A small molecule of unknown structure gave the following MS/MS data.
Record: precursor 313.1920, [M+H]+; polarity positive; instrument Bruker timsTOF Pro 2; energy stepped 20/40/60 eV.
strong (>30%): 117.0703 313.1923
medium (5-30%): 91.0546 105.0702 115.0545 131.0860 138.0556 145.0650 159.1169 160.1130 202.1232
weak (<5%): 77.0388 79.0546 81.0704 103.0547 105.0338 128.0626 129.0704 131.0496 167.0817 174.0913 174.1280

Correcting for [M+H]+, the parent compound comes out at 313.1920 - 1.0073 = 312.1847 Da.
The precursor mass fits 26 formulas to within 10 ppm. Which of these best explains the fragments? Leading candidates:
C16H25FN2O3 -0.6 ppm, 79%
C19H24N2O2 +3.0 ppm, 100%
C16H28N2O2S -7.8 ppm, 79%
C12H21FN8O +8.0 ppm, 86%
Since C19H24N2O2 explains more fragment intensity than any rival, it was chosen (+3.0 ppm, RDBE 9).
Major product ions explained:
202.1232 C13H16NO+, loss of C6H9NO
160.1130 C11H14N+, loss of C8H11NO2
159.1169 C12H15+, loss of C7H10N2O2
138.0556 C7H8NO2+, loss of C12H17N
131.0860 C10H11+, loss of C9H14N2O2
117.0703 C9H9+, loss of C10H16N2O2
115.0545 C9H7+, loss of C10H18N2O2
105.0702 C8H9+, loss of C11H16N2O2
91.0546 C7H7+, loss of C12H18N2O2
Parts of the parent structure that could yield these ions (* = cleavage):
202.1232 *C(=O)N1CCC(C)(c2ccccc2)CC1
160.1130 *N1CCC(*)(c2ccccc2)CC1
159.1169 *CCC(C)(CC*)c1ccccc1
138.0556 *C(=O)c1cc(C(C)C)on1
Assigned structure c1(C(C)C)cc(C(=O)N2CCC(C)(c3ccccc3)CC2)no1; molecular formula C19H24N2O2.
